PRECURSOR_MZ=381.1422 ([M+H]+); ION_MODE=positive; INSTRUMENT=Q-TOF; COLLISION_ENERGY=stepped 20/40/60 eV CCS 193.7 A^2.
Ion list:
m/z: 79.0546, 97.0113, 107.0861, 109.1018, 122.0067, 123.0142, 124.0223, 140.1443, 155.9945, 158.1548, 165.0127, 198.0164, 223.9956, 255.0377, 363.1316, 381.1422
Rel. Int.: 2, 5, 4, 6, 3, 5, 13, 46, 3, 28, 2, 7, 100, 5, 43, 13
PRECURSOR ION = C17H25N4O2S2+
FRAGMENTS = 363.1316 C17H23N4OS2+; 223.9956 C8H6N3OS2+; 140.1443 C9H18N+
FORMULA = C17H24N4O2S2
NAME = 1-[(1-hydroxycycloheptyl)methyl]-1-methyl-3-[3-(3-methylthiophen-2-yl)-1,2,4-thiadiazol-5-yl]urea
SMILES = Cc1ccsc1-c1nsc(NC(=O)N(C)CC2(O)CCCCCC2)n1
